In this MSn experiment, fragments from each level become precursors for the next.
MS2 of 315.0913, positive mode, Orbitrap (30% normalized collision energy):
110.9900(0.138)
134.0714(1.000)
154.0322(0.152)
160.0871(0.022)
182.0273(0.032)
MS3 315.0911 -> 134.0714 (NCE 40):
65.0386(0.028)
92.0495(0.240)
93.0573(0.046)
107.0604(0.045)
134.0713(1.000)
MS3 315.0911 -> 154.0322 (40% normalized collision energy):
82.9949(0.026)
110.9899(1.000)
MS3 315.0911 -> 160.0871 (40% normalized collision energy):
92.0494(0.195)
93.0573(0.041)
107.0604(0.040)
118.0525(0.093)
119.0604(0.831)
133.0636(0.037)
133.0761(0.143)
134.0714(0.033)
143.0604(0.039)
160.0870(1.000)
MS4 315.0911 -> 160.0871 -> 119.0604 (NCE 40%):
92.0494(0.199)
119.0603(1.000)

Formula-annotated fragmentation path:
C15H15N4O2S+ -(C8H7NO2S)-> C7H8N3+
C15H15N4O2S+ -(C8H7N3O)-> C7H8NOS+
C15H15N4O2S+ -(C6H5NO2S)-> C9H10N3+ -(C2H3N)-> C7H7N2+
{"adduct": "[M+H]+", "formula": "C15H14N4O2S", "smiles": "CC(NC(=O)c1ccsc1)C(=O)Nc1nc2ccccc2[nH]1", "name": "N-(1H-1,3-BENZODIAZOL-2-YL)-2-[(THIOPHEN-3-YL)FORMAMIDO]PROPANAMIDE"}
